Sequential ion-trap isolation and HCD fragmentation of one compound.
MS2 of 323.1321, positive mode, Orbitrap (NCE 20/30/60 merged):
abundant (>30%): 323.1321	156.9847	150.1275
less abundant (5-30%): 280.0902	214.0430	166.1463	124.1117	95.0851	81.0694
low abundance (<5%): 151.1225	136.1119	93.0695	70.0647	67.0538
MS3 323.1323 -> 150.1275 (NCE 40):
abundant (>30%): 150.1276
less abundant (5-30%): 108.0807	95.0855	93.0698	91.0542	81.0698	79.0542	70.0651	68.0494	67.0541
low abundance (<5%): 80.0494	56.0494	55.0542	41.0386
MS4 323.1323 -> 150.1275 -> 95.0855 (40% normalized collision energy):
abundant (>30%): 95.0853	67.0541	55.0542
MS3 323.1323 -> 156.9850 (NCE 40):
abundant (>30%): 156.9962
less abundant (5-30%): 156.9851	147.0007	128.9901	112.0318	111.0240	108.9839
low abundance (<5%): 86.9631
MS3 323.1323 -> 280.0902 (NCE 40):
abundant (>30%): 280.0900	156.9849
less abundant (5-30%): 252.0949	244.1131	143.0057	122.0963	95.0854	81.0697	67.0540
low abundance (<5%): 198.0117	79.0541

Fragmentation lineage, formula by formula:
C17H21ClFN2O+ -(C7H5ClFNO)-> C10H16N+ -(C3H5N)-> C7H11+
C17H21ClFN2O+ -(C10H18N2)-> C7H3ClFO+
C17H21ClFN2O+ -(C2H5N)-> C15H16ClFNO+
ADDUCT	[M+H]+
FORMULA	C17H20ClFN2O
SMILES	O=C(c1ccc(F)cc1Cl)N1CC(N2CC3CCCC3C2)C1
